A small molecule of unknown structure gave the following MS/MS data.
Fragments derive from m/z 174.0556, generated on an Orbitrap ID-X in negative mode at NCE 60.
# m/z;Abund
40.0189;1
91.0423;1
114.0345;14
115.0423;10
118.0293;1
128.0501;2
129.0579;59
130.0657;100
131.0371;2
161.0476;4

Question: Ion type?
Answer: [M-H]-
Question: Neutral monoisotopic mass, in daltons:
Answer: 175.0633
Question: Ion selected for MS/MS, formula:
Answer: C10H8NO2-
Question: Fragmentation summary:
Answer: 161.0476 C9H7NO2-, 130.0657 C9H8N-, 129.0579 C9H7N-, 115.0423 C8H5N-, 114.0345 C8H4N-
Question: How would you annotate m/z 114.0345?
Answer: C8H4N-
Question: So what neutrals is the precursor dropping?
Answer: CO2 (carbon dioxide) to 130.0657
Question: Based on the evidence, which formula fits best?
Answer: C10H9NO2
Question: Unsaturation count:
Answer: 7
Question: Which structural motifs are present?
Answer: carboxylic acid, benzene ring, indole
Question: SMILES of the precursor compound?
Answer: Cc1ccc2cc(C(=O)O)[nH]c2c1
